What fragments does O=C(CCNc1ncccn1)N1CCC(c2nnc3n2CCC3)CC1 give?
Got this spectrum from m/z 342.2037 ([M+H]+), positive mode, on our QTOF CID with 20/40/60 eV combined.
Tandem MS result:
	(342.204,0.133) = C17H24N7O+
	(247.155,0.078) = C13H19N4O+
	(193.146,1.000) = C10H17N4+
	(176.119,0.056) = C10H14N3+
	(150.067,0.280) = C7H8N3O+
	(110.071,0.064) = C5H8N3+
	(108.056,0.591) = C5H6N3+
Collision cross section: 175.8
